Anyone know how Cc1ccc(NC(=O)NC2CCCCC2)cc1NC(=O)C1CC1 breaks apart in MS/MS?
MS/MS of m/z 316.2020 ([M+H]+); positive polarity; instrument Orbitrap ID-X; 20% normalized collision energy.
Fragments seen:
major | 100.1119 [C6H14N+], 217.0974 [C12H13N2O2+], 234.1240 [C12H16N3O2+], 316.2026 [C18H26N3O2+]
moderate | 83.0852 [C6H11+], 98.0966 [C6H12N+], 207.1503
minor | 191.1172
